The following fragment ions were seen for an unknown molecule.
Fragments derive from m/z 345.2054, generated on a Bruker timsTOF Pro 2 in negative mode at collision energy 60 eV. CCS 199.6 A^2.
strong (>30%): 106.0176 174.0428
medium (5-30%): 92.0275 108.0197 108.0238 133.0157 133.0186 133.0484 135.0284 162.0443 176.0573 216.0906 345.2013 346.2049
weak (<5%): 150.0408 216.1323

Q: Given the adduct [M-H]-, what is the neutral mass? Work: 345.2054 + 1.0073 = 346.2127 Da.
Neutral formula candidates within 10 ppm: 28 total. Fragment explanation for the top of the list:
C15H31N4O3P -2.0 ppm, 80%
C16H31ClN4O2 -2.5 ppm, 78%
C17H26N6O2 +2.8 ppm, 91%
C12H27ClN10 +5.2 ppm, 76%
The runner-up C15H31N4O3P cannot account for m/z 150.0408, which C17H26N6O2 explains as C5H4N5O-.
Preferred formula C17H26N6O2 -- +2.8 ppm, RDBE 8, strongest fragment support.
Fragment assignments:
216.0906 C10H10N5O-, loss of C7H15NO
176.0573 C7H6N5O-, loss of C10H19NO
174.0428 C7H4N5O-, loss of C10H21NO
162.0443 C6H4N5O-, loss of C11H21NO
150.0408 C5H4N5O-, loss of C12H21NO
133.0157 C5HN4O-, loss of C12H24N2O
Portions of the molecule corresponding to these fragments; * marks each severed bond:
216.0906 *C1CCN(c2nc(=O)c3cn[nH]c3[nH]2)CC1
150.0408 *N(*)c1nc(=O)c2cn[nH]c2[nH]1
133.0157 *c1nc(=O)c2cn[nH]c2[nH]1
Note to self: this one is CC1CN(CC2CCN(c3nc(=O)c4cn[nH]c4[nH]3)CC2)CC(C)O1, C17H26N6O2.
Record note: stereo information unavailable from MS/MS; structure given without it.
